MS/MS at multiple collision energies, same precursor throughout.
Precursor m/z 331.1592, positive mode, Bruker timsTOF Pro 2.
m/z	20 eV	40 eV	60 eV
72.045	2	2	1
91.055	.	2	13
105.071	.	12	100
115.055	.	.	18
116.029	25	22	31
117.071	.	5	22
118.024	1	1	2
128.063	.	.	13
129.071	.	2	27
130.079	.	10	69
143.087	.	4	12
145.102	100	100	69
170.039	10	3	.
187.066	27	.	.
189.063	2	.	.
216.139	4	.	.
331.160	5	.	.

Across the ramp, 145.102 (C11H13+) is the base peak at the low end and 105.071 (C8H9+) at the high end.
{"adduct": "[M+H]+", "fragments": "187.066 C6H11N4OS+; 145.102 C11H13+; 143.087 C11H11+; 130.079 C10H10+; 129.071 C10H9+; 128.063 C10H8+; 117.071 C9H9+; 116.029 C3H6N3S+", "formula": "C17H22N4OS", "smiles": "Cc1ccc2c(c1)C(NC(=O)CCSc1nnc(C)[nH]1)C(C)C2", "name": "N-(2,6-dimethyl-2,3-dihydro-1H-inden-1-yl)-3-[(5-methyl-4H-1,2,4-triazol-3-yl)sulfanyl]propanamide"}
